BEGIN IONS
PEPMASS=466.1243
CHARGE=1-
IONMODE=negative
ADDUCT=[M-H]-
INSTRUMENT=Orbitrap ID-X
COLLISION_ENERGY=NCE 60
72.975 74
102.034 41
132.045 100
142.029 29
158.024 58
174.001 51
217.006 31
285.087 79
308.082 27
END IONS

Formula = C24H22FN3O4S
Smiles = c1cccc2oc3c(=O)n(CC4CCCO4)c(SCC(=O)NCc4ccc(F)cc4)nc3c12
